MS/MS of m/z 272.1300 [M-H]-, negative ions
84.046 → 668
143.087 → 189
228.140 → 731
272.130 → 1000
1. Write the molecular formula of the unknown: C16H19NO3
2. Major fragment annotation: 228.140 C15H18NO-, 143.087 C11H11-, 84.046 C4H6NO-
3. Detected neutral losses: CO2 (carbon dioxide) to 228.140
4. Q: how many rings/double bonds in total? 8
5. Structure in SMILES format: Cc1ccc2c(c1)C(NC(=O)C1CC1C(=O)O)C(C)C2
6. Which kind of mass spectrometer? Bruker timsTOF Pro 2
7. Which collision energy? 20/40/60 eV combined
8. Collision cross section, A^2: 176.1
